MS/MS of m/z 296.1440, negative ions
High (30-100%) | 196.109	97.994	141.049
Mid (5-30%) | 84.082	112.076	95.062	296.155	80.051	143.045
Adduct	[M-H]-
Candidate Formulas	C12H17F2N7 (-0.2 ppm), C14H23N3O2S (+0.6 ppm), C11H21F2N3O4 (+4.3 ppm); 22 CHNOPSFCl formulas within 10 ppm
Formula	C14H23N3O2S
Precursor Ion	C14H22N3O2S-
Fragments	141.049 C6H9N2S-, 112.076 C6H10NO-, 97.994 C3H2N2S-, 95.062 C5H7N2-, 84.082 C5H10N-
Rdbe	5
Smiles	CC1CN(C(=O)Nc2ncc(C(C)C)s2)CC(C)(C)O1
Name	2,2,6-trimethyl-N-[5-(propan-2-yl)-1,3-thiazol-2-yl]morpholine-4-carboxamide
Instrument	Bruker timsTOF Pro 2
Collision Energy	40 eV
Ccs	180.4
